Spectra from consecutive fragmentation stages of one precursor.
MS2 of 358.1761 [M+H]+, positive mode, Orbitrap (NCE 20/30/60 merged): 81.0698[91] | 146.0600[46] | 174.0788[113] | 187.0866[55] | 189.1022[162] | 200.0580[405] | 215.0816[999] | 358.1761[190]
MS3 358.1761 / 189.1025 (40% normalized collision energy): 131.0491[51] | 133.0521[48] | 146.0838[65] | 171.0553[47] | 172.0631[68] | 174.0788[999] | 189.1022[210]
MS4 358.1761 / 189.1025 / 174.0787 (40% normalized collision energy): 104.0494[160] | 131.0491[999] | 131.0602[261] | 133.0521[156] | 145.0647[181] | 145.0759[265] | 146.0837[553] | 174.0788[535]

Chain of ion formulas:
C19H24N3O4+, minus C8H11NO3 gives C11H13N2O+, minus CH3 gives C10H10N2O+
- Which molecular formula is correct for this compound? C19H23N3O4
- 2D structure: COc1ccccc1-c1nn(C)cc1C(=O)NC1CCC(C(=O)O)CC1
